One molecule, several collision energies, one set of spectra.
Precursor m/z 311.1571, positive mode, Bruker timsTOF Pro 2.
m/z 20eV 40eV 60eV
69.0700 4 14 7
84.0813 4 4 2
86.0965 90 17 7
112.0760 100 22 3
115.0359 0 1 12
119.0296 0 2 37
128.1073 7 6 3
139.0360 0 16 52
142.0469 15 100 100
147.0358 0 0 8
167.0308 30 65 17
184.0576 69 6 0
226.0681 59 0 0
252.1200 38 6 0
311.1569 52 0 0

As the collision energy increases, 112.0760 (C6H10NO+) gives way to 142.0469 (C7H6F2N+) as the dominant ion.
Adduct	[M+H]+
Formula	C16H20F2N2O2
Smiles	C1CCN(C(=O)CC(NC(C)=O)c2ccc(F)cc2F)C1C
Name	N-[1-(2,4-difluorophenyl)-3-(2-methylpyrrolidin-1-yl)-3-oxopropyl]acetamide
